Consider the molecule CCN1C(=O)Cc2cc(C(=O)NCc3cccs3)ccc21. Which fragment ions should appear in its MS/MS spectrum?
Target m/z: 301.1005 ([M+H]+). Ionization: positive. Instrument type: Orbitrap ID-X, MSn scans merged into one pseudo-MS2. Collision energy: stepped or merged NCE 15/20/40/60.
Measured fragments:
large at m/z 97.010 [C5H5S+],188.071 [C11H10NO2+].
medium at m/z 51.023,53.039,77.038 [C6H5+],104.049 [C7H6N+],117.057 [C8H7N+],132.044 [C8H6NO+],145.052 [C9H7NO+],160.039 [C9H6NO2+],160.076 [C10H10NO+],178.086,301.100 [C16H17N2O2S+].
small at m/z 44.979,90.046 [C7H6+],91.054 [C7H7+],95.049,132.081 [C9H10N+],150.055.
